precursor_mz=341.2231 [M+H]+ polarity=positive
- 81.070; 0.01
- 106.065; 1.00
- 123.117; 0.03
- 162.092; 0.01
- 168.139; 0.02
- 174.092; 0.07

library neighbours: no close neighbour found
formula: C21H28N2O2
smiles: CC(C)=CC1C(C(=O)NCc2ccc(NC(=O)C3CC3)cc2)C1(C)C
instrument: Bruker timsTOF Pro 2
collision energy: 40 eV
ccs: 195.0
